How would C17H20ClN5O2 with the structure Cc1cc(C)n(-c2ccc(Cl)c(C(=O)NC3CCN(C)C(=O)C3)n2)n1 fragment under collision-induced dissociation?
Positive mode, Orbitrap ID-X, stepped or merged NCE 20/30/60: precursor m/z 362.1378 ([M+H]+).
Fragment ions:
S [>30%]: [112.0756 171.0792 251.0694]
M [5-30%]: [44.0495 109.0760 131.0855 224.0587 252.0535 362.1376]
W [<5%]: [55.0179 58.0651 84.0808 91.0542 154.0974 206.0482]
